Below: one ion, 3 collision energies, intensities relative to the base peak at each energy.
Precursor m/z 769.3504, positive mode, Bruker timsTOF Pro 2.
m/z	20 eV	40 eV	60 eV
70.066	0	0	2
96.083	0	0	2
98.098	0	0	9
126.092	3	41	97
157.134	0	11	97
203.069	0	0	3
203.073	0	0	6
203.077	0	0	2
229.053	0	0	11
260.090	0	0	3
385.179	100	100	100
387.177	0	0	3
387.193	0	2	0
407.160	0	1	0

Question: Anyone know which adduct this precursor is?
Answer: [2M+H]+
Question: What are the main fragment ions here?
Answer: 385.179 C19H22FN6O2+, 229.053 C11H6FN4O+, 157.134 C8H17N2O+, 126.092 C7H12NO+
Question: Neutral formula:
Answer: C19H21FN6O2
Question: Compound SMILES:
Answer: C1CN2CCOC(C2)C1N(C)C(=O)Nc1ccn(-c2cccc(F)c2C#N)n1
